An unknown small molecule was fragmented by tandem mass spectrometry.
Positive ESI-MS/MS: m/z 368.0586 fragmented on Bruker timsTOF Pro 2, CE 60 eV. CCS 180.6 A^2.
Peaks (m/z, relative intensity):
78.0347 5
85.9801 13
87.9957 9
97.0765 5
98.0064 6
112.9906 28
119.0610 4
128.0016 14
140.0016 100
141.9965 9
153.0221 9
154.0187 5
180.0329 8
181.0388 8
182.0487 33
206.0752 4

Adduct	[M+H]+
Formula	C14H14ClN5O3S
Smiles	O=C(O)c1csc(CNC(=O)c2nc(N3CCCC3)ncc2Cl)n1
